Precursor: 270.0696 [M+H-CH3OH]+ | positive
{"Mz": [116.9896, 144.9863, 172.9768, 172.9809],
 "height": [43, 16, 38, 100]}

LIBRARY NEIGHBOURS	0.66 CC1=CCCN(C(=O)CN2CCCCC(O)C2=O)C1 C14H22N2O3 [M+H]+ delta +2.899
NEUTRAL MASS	301.0881
FORMULA	C14H17ClFNO3
SMILES	COC1(C(C)NC(=O)c2cc(F)c(O)c(Cl)c2)CCC1
INSTRUMENT	Bruker timsTOF Pro 2
COLLISION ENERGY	40 eV
CCS	161.0
